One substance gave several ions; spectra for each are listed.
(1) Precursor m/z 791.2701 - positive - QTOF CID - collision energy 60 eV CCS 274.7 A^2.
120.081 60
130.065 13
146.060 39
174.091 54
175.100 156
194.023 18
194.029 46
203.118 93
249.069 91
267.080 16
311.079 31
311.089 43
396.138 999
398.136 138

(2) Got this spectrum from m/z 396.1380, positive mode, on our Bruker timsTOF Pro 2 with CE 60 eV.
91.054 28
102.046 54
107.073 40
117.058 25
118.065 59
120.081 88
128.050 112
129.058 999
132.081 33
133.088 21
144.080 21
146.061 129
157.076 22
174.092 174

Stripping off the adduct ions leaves 395.1314 from 791.2701 as [2M+H]+; 395.1307 from 396.1380 as [M+H]+.
Question: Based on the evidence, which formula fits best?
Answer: C21H21N3O3S
Question: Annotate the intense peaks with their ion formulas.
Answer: from the [M+H]+ precursor, 174.092 C11H12NO+, 146.061 C9H8NO+, 129.058 C9H7N+, 128.050 C9H6N+, 120.081 C8H10N+
Question: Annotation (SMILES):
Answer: Cc1cccc(N2CCC(N(C)S(=O)(=O)c3cccc4cnccc34)C2=O)c1
